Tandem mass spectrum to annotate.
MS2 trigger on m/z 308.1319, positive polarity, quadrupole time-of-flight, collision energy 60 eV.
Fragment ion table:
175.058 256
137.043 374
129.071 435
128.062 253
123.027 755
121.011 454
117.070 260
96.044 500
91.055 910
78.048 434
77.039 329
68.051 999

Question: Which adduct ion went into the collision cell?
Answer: [M+H]+
Question: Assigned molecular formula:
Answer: C16H21NO3S
Question: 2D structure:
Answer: CCCC(=O)OCc1cccc(SC2CCN(C)C2=O)c1
